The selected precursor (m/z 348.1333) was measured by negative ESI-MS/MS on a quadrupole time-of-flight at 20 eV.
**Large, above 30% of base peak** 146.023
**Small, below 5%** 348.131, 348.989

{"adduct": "[M-H]-", "candidate_formulas": "C12H26ClF2N3O2S (+1.0 ppm), C18H18F3N3O (+1.1 ppm), C13H27ClF2NO3P (+5.9 ppm), C11H23F3N3O4P (+7.9 ppm), C14H25Cl2N5O (-8.7 ppm); 62 CHNOPSFCl formulas within 10 ppm", "formula": "C18H18F3N3O", "groups": "amide; aniline nitrogen; benzene ring; pyridine; piperidine; trifluoromethyl", "smiles": "O=C(NC1CCCN(c2ccccc2)C1)c1ccncc1C(F)(F)F"}
